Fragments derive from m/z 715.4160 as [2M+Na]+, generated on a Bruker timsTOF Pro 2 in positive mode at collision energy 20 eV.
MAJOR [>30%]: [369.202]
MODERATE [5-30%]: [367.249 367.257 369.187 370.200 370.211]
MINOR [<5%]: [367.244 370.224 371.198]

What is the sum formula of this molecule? C17H26N6O2.
